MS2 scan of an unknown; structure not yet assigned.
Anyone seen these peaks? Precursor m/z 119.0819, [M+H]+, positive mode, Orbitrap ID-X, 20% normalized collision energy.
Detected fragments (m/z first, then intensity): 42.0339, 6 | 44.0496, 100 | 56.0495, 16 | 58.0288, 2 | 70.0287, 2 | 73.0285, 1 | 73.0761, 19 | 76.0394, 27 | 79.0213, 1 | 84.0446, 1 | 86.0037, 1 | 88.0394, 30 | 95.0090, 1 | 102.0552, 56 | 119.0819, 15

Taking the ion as [M+H]+, the neutral mass is 119.0819 - 1.0073 = 118.0746 Da.
The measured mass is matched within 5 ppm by C4H10N2O2 alone (+3.4 ppm, RDBE 1).
Sub-formulas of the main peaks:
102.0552 C4H8NO2+, loss of ammonia (H3N)
88.0394 C3H6NO2+, loss of methylamine (CH5N)
76.0394 C2H6NO2+, loss of C2H5N
73.0761 C3H9N2+, loss of formic acid (or H2O + CO) (CH2O2)
56.0495 C3H6N+, loss of CH5NO2
44.0496 C2H6N+, loss of glycine (C2H5NO2)
42.0339 C2H4N+, loss of C2H7NO2
The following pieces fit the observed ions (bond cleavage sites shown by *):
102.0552 *C(CNC)C(=O)O
88.0394 *CC(N)C(=O)O
76.0394 *C(N)C(=O)O
73.0761 *C(N)CNC
The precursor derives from alpha-Amino-beta-methylaminopropionic acid (C4H10N2O2), SMILES CNCC(N)C(=O)O.
Biosynthetic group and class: Amino acids and Peptides > Small peptides
